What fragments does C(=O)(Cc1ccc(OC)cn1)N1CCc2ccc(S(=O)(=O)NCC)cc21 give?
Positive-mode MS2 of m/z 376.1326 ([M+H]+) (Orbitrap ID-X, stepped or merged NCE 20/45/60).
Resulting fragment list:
{"mz": [118.0649,120.0443,120.0806,123.0676,136.0391,136.0755,146.0599,150.0548,209.1075,237.1024,239.1181,376.1325],
 "intensity": [0.280,0.115,0.094,0.097,0.149,0.150,0.143,1.000,0.176,0.167,0.171,0.587]}
